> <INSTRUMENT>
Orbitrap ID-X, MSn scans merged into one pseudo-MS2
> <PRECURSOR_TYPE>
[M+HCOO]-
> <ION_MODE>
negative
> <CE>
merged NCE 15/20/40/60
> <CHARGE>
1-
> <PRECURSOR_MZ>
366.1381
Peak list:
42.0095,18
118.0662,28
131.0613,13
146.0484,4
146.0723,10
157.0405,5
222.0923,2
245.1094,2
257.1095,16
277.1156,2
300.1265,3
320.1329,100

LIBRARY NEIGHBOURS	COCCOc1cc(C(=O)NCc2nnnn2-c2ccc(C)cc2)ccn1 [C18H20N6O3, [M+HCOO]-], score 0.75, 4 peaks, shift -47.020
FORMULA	C15H17F2N5O
FRAGMENTS	320.1329 C15H16F2N5O-; 300.1265 C15H15FN5O-; 118.0662 C8H8N-
NEUTRAL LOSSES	CH2O2 (formic acid from the adduct) to 320.1329
SMILES	O=C(Nc1cccc(Cc2nn[nH]n2)c1)C1CCCC(F)(F)C1
